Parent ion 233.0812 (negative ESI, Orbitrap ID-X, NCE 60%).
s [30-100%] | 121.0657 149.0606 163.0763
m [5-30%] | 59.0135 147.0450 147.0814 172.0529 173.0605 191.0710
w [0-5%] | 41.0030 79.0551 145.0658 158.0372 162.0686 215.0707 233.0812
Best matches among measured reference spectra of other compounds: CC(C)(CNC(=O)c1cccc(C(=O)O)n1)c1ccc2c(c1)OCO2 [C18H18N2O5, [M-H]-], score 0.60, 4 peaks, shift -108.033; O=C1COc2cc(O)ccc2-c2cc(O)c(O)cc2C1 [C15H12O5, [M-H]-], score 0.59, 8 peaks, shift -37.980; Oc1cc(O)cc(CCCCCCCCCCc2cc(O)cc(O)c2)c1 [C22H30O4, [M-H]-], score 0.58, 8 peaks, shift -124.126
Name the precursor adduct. [M-H]-
Which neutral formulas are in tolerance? C7H15N4O3P (+1.3 ppm), C14H15FS (+2.7 ppm), C13H14O4 (-3.1 ppm); 7 CHNOPSFCl formulas within 5 ppm
Chemical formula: C13H14O4
Molecular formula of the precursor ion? C13H13O4-
Enter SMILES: CC(=O)c1c(O)cc2c(c1C)C(=O)CC(O)C2
Compound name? GTRI-02
Literature-reported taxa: Streptomyces coelicolor, Streptomyces albidoflavus, Streptomyces violaceoruber
